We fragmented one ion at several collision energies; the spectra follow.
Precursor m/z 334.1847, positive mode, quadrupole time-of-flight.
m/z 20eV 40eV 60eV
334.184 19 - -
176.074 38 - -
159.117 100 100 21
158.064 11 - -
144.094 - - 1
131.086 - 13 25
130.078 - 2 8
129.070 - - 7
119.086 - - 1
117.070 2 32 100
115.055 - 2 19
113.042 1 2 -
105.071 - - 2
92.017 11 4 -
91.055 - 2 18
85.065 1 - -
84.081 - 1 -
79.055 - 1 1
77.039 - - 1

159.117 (C12H15+) rules the low-energy spectrum, and 117.070 (C9H9+) rules the high-energy one.
1. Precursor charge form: [M+H]+
2. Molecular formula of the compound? C19H27NO2S
3. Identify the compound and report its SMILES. CC(NC(=O)CSCC1(C)COC1)c1ccc2c(c1)CCCC2
